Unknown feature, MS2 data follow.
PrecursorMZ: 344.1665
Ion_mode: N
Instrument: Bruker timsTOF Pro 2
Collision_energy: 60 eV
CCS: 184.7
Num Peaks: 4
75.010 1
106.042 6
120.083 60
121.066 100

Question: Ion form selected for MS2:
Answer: [M-H]-
Question: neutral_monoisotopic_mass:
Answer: 345.1740
Question: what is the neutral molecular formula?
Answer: C20H24FNO3
Question: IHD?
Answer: 9
Question: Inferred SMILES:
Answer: Cc1cc(C)cc(OCC(=O)NCC(CO)Cc2ccc(F)cc2)c1
